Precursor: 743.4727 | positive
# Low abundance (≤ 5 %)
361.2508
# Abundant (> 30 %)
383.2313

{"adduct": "[2M+Na]+", "formula": "C21H32N2O3", "fragments": "383.2313 C21H32N2NaO3+", "rdbe": "7", "instrument": "Bruker timsTOF Pro 2", "collision_energy": "20 eV", "ccs": "261.2"}
